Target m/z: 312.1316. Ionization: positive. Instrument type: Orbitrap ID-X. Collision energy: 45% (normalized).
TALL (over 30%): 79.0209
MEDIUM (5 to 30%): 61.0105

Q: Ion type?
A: [M+Na]+
Q: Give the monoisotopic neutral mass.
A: 289.1426
Q: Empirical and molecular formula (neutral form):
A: C15H19N3O3
Q: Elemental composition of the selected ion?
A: C15H19N3NaO3+
